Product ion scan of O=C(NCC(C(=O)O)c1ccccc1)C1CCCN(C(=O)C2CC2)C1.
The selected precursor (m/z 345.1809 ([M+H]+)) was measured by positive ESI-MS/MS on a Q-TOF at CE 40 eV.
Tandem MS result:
[
84.0816 / 999
103.0547 / 466
112.0763 / 842
152.1077 / 501
179.1189 / 88
180.1027 / 316
215.1548 / 84
277.1559 / 107
]
CCS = 181.3
